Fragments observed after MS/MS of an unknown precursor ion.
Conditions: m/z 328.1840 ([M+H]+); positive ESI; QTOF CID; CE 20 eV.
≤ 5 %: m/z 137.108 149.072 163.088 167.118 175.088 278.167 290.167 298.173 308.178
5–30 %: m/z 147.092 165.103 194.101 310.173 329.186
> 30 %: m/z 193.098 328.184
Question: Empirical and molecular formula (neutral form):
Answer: C16H23F2N3O2
Question: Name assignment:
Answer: N-[(3,3-difluorocyclopentyl)methyl]-1-methyl-3-(oxan-4-yl)-1H-pyrazole-4-carboxamide
Question: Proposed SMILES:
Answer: Cn1cc(C(=O)NCC2CCC(F)(F)C2)c(C2CCOCC2)n1
